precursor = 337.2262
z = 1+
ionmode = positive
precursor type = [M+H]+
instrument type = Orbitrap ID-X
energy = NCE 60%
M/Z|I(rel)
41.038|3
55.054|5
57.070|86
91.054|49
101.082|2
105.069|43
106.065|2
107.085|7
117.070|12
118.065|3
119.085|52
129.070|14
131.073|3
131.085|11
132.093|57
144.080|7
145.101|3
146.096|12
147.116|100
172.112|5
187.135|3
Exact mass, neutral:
336.2202
Precursor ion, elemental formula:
C22H29N2O+
Fragmentation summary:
147.116 C11H15+; 132.093 C10H12+; 57.070 C4H9+
Assign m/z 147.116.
C11H15+
If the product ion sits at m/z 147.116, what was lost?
C11H14N2O
Key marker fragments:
91.054 = benzyl/tropylium, 57.070 = butyl cation
Formula:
C22H28N2O
Hydrogen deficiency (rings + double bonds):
10
What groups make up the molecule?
amide; benzene ring
Tentative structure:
CC(C=NNC(=O)Cc1ccccc1)Cc1ccc(C(C)(C)C)cc1
